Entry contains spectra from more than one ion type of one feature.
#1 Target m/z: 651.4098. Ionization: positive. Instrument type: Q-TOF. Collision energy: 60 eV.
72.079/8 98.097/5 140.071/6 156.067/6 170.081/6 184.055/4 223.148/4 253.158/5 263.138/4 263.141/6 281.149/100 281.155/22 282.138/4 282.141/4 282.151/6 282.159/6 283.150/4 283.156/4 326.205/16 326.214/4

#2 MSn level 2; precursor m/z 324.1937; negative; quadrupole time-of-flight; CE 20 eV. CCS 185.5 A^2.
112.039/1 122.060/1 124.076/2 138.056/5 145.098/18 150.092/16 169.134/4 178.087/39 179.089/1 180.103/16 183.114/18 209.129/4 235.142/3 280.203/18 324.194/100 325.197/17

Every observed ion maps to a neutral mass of 325.2013 from 651.4098 as [2M+H]+; 325.2010 from 324.1937 as [M-H]-.
- Elemental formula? C16H27N3O4
- Annotate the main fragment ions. from the [2M+H]+ precursor, 281.149 C14H21N2O4+; 170.081 C8H12NO3+; 156.067 C7H10NO3+; 140.071 C7H10NO2+; 72.079 C4H10N+
- Assigned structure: CN(C)CCN(CC(=O)O)C(=O)C1CC(=O)N(C2CCCC2)C1
